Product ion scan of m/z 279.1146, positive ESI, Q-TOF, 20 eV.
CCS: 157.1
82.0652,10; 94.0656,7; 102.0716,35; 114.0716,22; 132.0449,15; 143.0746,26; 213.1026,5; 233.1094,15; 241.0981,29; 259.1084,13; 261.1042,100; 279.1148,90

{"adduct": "[M+H]+", "neutral_mass": "278.1067", "candidate_formulas": "C15H19O3P (+0.5 ppm), C14H15FN2O3 (+2.3 ppm), C22H14 (-8.0 ppm); 30 CHNOPSFCl formulas within 10 ppm", "formula": "C14H15FN2O3", "precursor_ion": "C14H16FN2O3+", "neutral_losses": "H2O (water) to 261.1042", "rdbe": "8", "groups": "amide, alcohol, nitrile, benzene ring, pyrrolidine", "smiles": "N#Cc1ccccc1OCC(=O)N1CC(F)CC1CO"}
